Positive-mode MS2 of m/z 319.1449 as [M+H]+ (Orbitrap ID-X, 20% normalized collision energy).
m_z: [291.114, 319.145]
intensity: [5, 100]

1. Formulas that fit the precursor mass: C17H19FN2O3 (-1.1 ppm), C13H23F4O2P (+1.4 ppm), C11H20FN6O2P (+2.2 ppm), C10H16F2N8O2 (+3.8 ppm); 23 CHNOPSFCl formulas within 5 ppm
2. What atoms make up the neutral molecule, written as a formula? C17H19FN2O3
3. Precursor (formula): C17H20FN2O3+
4. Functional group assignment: amide; benzene ring; pyridine; aryl fluoride
5. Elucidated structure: O=c1cc(C(=O)NCCc2ccc(F)cc2)n(C)cc1OCC
